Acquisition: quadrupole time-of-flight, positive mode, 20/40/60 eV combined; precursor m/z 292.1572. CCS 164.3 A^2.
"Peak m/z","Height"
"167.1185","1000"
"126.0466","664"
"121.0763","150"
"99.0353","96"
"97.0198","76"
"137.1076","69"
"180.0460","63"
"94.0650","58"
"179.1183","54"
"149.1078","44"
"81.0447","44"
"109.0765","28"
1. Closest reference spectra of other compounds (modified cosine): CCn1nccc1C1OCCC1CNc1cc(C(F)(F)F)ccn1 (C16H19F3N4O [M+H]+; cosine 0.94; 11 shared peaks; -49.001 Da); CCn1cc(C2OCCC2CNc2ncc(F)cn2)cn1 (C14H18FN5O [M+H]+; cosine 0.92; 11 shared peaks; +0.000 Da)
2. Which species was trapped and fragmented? [M+H]+
3. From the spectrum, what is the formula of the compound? C14H18FN5O
4. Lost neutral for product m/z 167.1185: C5H4FN3
5. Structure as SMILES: CCn1nccc1C1OCCC1CNc1ncc(F)cn1
6. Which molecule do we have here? N-{[(2R,3S)-2-(1-ethyl-1H-pyrazol-5-yl)oxolan-3-yl]methyl}-5-fluoropyrimidin-2-amine
